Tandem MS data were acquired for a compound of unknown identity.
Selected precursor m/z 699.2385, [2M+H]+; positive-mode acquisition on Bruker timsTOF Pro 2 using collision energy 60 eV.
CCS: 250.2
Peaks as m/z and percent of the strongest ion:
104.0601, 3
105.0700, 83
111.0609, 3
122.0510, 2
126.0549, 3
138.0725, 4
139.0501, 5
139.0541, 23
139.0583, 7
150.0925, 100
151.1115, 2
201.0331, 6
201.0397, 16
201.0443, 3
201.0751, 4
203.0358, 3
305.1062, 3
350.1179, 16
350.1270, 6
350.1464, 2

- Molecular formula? C18H20FNO3S
- Tentative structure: C(C(=O)NC(C)c1ccc(S(C)(=O)=O)c(F)c1)c1cccc(C)c1
